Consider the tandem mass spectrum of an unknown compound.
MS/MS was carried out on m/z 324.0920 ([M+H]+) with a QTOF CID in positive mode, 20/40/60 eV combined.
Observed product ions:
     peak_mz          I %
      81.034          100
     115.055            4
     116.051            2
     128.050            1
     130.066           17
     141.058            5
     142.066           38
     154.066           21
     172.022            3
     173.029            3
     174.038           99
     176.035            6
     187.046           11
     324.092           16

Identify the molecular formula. C16H13N5OS. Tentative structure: c1coc(Cn2nnnc2SCc2cccc3cccnc23)c1.
